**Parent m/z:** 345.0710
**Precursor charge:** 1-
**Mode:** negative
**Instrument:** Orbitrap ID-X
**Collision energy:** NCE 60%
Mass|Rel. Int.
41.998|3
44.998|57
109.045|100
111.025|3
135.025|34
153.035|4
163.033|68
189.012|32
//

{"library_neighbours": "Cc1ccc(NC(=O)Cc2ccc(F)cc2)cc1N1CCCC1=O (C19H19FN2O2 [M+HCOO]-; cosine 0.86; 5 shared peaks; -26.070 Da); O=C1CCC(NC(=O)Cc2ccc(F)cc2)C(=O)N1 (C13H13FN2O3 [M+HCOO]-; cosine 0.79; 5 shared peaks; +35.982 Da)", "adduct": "[M+HCOO]-", "formula": "C16H13FN2OS", "precursor_ion": "C17H14FN2O3S-", "fragments": "189.012 C9H5N2OS-; 163.033 C8H7N2S-; 109.045 C7H6F-", "diagnostic_ions": "41.998 = cyanate", "smiles": "Cc1nc2ccc(NC(=O)Cc3ccc(F)cc3)cc2s1"}
